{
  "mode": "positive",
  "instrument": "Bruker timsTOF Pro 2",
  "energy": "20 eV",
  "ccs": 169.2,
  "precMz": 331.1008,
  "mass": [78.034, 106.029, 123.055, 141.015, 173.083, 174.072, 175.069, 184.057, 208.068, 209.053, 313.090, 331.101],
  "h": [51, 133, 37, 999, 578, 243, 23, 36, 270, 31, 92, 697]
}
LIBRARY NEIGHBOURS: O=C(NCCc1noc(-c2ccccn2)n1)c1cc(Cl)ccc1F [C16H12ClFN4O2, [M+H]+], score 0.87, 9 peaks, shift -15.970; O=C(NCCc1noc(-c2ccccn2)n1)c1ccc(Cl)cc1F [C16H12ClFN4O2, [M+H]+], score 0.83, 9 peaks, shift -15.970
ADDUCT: [M+H]+
CANDIDATE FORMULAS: C19H14N4S (-1.2 ppm), C16H12F2N4O2 (+2.1 ppm), C22H10N4 (+9.0 ppm); 75 CHNOPSFCl formulas within 10 ppm
FORMULA: C16H12F2N4O2
PRECURSOR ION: C16H13F2N4O2+
FRAGMENTS: 208.068 C10H8F2N3+; 173.083 C9H9N4+; 141.015 C7H3F2O+
GROUPS: amide, benzene ring, pyridine, aryl fluoride
SMILES: O=C(NCCc1noc(-c2ccccn2)n1)c1cccc(F)c1F
NAME: 2,3-difluoro-N-{2-[5-(pyridin-2-yl)-1,2,4-oxadiazol-3-yl]ethyl}benzamide
